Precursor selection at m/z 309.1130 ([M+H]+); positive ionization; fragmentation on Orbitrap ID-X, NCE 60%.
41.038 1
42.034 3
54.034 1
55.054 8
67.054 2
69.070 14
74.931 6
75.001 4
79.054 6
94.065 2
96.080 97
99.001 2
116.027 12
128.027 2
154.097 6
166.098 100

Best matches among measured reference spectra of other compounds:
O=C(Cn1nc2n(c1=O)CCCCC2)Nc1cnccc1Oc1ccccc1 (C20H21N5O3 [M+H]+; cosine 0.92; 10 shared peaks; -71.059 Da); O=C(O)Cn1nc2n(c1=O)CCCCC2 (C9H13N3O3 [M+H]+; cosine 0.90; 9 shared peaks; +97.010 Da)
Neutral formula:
C12H16N6O2S
Which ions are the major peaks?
166.098 C8H12N3O+; 154.097 C7H12N3O+; 116.027 C3H6N3S+; 69.070 C5H9+; 55.054 C4H7+
Elucidated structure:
Cc1nnc(NC(=O)Cn2nc3n(c2=O)CCCCC3)s1
